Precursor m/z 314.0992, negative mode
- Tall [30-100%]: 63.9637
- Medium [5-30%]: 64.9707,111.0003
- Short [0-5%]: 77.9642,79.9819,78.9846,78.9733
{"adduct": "[M-H]-", "neutral_mass": "315.1060", "formula": "C15H22ClNO2S", "groups": "sulfonamide, benzene ring, aryl chloride", "smiles": "CC(NS(=O)(=O)CC1CCCCC1)c1ccc(Cl)cc1", "instrument": "Bruker timsTOF Pro 2", "collision_energy": "60 eV", "ccs": "175.9"}
